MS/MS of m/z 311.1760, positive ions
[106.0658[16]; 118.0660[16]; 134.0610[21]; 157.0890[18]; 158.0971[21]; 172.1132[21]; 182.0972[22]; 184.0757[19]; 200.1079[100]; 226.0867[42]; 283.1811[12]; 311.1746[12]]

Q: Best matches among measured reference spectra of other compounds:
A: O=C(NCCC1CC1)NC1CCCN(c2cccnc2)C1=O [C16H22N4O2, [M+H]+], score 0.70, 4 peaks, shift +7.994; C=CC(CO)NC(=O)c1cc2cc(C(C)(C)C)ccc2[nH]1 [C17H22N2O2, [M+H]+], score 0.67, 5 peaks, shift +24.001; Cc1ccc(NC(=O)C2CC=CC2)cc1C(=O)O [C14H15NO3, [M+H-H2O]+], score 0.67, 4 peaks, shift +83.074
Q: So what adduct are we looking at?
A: [M+H-H2O]+
Q: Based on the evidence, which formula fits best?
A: C19H24N2O3
Q: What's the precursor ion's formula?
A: C19H23N2O2+
Q: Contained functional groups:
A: amide, alcohol, aniline nitrogen, benzene ring, furan
Q: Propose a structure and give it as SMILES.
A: c1(CNc2ccc(C(=O)NC3CCCC3)cc2C)ccc(CO)o1
Q: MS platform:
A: Bruker timsTOF Pro 2
Q: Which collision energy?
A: 20/40/60 eV combined
Q: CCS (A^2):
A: 189.1
